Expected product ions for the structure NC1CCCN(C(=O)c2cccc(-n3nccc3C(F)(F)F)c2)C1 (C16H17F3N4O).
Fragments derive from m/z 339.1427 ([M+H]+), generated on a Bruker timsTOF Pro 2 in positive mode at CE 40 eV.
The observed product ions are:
- tall (> 30 %): 211.049, 239.044
- medium (5–30 %): 191.042
- short (≤ 5 %): 116.051, 184.038, 322.117
